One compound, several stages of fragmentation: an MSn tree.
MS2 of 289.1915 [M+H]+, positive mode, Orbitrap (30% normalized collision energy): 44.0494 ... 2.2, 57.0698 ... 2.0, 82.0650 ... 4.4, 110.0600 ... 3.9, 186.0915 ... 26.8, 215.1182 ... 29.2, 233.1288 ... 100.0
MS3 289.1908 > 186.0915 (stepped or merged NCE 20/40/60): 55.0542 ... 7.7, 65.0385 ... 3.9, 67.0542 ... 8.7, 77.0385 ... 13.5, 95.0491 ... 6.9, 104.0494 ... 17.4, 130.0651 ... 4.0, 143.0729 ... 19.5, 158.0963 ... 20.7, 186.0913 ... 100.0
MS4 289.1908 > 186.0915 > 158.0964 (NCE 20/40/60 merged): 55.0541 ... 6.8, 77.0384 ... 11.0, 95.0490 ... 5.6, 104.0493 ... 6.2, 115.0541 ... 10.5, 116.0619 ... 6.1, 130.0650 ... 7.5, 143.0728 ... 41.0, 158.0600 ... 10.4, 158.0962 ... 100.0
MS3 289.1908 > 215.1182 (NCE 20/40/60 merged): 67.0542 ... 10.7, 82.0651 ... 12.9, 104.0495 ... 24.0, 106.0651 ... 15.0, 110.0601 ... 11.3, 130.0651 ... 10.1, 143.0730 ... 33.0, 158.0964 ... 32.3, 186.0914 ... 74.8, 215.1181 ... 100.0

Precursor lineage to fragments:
C17H25N2O2+ -(C5H13NO)-> C12H12NO+ -(CO)-> C11H12N+
C17H25N2O2+ -(C4H10O)-> C13H15N2O+
Chemical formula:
C17H24N2O2
Which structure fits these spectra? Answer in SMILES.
CC(C)(C)OC(=O)C12CNCC1CN(c1ccccc1)C2
Name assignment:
tert-Butyl (3aR,6aR)-2-phenylhexahydropyrrolo[3,4-c]pyrrole-3a(1H)-carboxylate
